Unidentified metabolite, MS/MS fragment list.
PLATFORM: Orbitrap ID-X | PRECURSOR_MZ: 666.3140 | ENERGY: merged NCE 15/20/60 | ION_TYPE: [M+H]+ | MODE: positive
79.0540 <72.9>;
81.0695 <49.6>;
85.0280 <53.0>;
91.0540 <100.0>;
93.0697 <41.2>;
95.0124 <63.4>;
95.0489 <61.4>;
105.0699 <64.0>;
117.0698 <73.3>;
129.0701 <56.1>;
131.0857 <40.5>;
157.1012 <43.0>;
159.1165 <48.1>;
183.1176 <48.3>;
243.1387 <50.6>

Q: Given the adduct [M+H]+, what is the neutral mass? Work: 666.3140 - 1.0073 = 665.3067 Da.
At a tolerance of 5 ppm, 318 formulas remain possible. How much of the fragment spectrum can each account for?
C40H41F2N3O4 +0.3 ppm, 100%
C35H47N5O4S2 -0.3 ppm, 100%
C28H49Cl2N7O7 -0.5 ppm, 100%
C33H47NO13 +3.0 ppm, 100%
Coverage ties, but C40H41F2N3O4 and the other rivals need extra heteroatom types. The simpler C33H47NO13 is right (+3.0 ppm; RDBE 11).
Consistent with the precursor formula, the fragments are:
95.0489 C6H7O+, loss of C27H41NO12
95.0124 C5H3O2+, loss of C28H45NO11
85.0280 C4H5O2+, loss of C29H43NO11
What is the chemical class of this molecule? Organooxygen compounds / Carbohydrates and carbohydrate conjugates
Hit: Natamycin, C33H47NO13, C1(OC2OC(C)C(O)C(N)C2O)C=CC=CC=CC=CCC(C)OC(=O)C=CC2OC2CC(O)CC2(O)CC(O)C(C(=O)O)C(C1)O2
